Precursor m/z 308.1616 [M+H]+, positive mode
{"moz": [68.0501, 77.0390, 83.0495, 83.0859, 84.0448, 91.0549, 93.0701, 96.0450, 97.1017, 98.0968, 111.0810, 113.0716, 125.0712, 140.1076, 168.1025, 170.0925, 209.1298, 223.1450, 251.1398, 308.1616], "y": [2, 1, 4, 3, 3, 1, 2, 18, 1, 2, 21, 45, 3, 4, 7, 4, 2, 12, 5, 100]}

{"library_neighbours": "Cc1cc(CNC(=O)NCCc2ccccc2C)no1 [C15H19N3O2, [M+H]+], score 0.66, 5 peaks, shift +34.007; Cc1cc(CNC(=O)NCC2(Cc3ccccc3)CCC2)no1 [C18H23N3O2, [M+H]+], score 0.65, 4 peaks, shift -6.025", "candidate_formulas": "C13H26FN3S2 (-2.9 ppm), C15H21N3O4 (+3.6 ppm), C13H23F2N3OS (+4.3 ppm), C15H24ClF2NO (+9.4 ppm); 24 CHNOPSFCl formulas within 10 ppm", "formula": "C15H21N3O4", "fragments": "251.1398 C13H19N2O3+, 168.1025 C9H14NO2+, 113.0716 C5H9N2O+, 111.0810 C7H11O+, 96.0450 C5H6NO+", "smiles": "CC(C)C1(C)CC(=O)N(Cc2cc(=O)n(C)c(=O)n2C)C1=O", "instrument": "Bruker timsTOF Pro 2", "collision_energy": "stepped 20/40/60 eV", "ccs": "172.0"}
